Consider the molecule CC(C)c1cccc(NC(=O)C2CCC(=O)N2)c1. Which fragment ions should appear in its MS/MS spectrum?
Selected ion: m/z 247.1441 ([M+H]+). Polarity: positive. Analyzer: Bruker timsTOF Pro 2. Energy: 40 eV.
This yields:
mass_to_charge: [84.045, 136.112, 94.066, 91.054, 77.039, 119.086]
intensity: [100, 59, 33, 15, 6, 6]
annotation: ["C4H6NO+", "C9H14N+", "C6H8N+", "C7H7+", "C6H5+", "C9H11+"]
